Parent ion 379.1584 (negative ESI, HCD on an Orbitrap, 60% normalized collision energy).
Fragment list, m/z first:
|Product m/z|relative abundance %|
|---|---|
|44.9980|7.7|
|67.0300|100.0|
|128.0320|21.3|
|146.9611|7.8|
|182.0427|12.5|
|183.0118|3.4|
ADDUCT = [M+HCOO]-
FRAGMENTS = 182.0427 C9H6F2NO-; 128.0320 C6H4F2N-; 67.0300 C3H3N2-
FORMULA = C17H20F2N4O
RDBE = 9
SMILES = CC(C(=O)Nc1ccc(F)c(F)c1)N1CCCC(n2cccn2)C1
